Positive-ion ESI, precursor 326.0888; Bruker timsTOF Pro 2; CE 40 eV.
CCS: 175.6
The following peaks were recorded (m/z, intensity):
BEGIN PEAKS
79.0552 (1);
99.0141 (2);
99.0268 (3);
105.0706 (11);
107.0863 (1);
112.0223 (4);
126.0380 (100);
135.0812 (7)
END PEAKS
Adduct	[M+H]+
Neutral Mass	325.0806
Fragments	135.0812 C9H11O+; 126.0380 C6H8NS+; 105.0706 C8H9+
Formula	C15H19NO3S2
Smiles	COc1ccc(C)cc1CS(=O)(=O)CCc1scnc1C
